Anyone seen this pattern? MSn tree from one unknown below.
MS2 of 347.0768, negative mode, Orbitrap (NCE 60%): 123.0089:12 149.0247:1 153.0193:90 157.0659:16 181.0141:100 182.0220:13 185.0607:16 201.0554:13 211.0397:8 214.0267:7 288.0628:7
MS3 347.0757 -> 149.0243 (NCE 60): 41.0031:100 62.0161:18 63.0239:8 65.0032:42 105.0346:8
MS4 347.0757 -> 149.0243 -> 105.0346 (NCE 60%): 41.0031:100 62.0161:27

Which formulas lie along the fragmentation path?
C17H15O8- -(C9H10O5)-> C8H5O3- -(CO2)-> C7H5O-
{"adduct": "[M-H]-", "formula": "C17H16O8", "smiles": "Cc1cc(O)c(C(=O)O)c(Oc2c(O)cc(OC)cc2C(=O)OC)c1"}
